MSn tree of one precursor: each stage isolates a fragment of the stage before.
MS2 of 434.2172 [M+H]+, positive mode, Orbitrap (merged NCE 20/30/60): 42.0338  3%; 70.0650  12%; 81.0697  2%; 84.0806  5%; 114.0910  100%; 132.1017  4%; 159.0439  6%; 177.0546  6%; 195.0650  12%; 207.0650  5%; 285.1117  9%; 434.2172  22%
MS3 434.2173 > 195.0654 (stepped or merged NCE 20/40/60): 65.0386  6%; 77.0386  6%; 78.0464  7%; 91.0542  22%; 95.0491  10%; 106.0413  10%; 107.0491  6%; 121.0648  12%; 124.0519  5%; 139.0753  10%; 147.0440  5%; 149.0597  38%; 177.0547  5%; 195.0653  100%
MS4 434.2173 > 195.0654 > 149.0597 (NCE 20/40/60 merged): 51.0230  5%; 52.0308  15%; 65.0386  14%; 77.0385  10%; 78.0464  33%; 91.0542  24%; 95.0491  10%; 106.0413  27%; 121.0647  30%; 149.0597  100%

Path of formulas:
C23H32NO7+ -(C13H21NO3)-> C10H11O4+ -(CH2O2)-> C9H9O2+
Formula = C23H31NO7
Class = Isobenzofuranones
Smiles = COc1c(C)c2c(c(O)c1CC=C(C)CCC(=O)OCCN1CCOCC1)C(=O)OC2
Name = mycophenolate mofetil
